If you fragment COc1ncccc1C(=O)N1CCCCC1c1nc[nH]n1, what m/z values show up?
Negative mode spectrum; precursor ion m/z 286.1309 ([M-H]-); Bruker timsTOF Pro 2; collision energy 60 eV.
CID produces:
[94.030,1.00]  [107.049,0.48]
[118.041,0.18]  [119.025,0.13]
[81.034,0.13]  [134.072,0.12]
[78.035,0.11]  [177.078,0.10]
[93.022,0.09]  [116.025,0.07]
[92.014,0.05]  [106.030,0.04]
Collision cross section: 168.3
